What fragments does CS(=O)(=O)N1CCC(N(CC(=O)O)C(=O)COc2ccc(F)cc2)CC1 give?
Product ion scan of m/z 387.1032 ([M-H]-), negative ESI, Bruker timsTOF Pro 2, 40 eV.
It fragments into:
Dominant [>30%] | 111.025 [C6H4FO-]
Intermediate [5-30%] | 151.020 [C8H4FO2-] 235.076 [C8H15N2O4S-] 153.036 [C8H6FO2-] 137.041 [C8H6FO-] 124.056 [C7H7FN-]
Minor [<5%] | 123.025 [C7H4FO-] 95.030 [C6H4F-] 157.099 [C7H13N2O2-] 78.986 [CH3O2S-] 91.019 [C6H3O-] 93.997 [CH4NO2S-] 165.036 [C9H6FO2-]
CCS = 185.2
